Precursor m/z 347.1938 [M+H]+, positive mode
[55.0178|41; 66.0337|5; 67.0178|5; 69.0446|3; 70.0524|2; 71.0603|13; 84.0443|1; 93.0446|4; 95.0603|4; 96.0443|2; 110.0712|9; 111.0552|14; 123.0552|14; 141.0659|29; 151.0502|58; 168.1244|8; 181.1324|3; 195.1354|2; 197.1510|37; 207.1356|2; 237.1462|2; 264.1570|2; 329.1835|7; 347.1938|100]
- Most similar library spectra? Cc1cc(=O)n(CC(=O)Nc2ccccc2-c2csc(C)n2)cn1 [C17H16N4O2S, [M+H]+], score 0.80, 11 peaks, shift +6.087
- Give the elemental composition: C15H22N8O2
- Tentative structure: Cc1cc(=O)n(CC(=O)NCc2nc(N(C)C)nc(N(C)C)n2)cn1
- Instrument: Orbitrap ID-X, MSn scans merged into one pseudo-MS2
- Which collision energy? stepped or merged NCE 20/40/45/60
